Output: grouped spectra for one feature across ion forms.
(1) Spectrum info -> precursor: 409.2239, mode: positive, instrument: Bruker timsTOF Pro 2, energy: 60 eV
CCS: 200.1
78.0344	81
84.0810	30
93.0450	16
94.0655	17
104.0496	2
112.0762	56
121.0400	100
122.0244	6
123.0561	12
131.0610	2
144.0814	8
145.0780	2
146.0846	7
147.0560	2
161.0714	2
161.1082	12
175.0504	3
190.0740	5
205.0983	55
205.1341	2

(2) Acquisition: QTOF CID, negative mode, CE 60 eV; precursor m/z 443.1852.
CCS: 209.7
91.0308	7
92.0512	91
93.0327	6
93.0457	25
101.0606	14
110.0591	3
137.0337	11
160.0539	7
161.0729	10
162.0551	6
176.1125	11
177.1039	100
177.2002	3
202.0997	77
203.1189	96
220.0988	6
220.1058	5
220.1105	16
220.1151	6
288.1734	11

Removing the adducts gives 408.2166 from 409.2239 as [M+H]+, 408.2158 from 443.1852 as [M+Cl]-.
Formula:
C23H28N4O3
For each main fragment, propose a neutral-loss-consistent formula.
from the [M+H]+ precursor, 205.0983 C11H13N2O2+; 121.0400 C6H5N2O+; 112.0762 C6H10NO+; 84.0810 C5H10N+; 78.0344 C5H4N+
Predicted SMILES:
CC(C)(C)C(=O)Nc1ccncc1C(=O)N1CCC(C(=O)Nc2ccccc2)CC1
Proposed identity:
1-[4-(2,2-dimethylpropanamido)pyridine-3-carbonyl]-N-phenylpiperidine-4-carboxamide
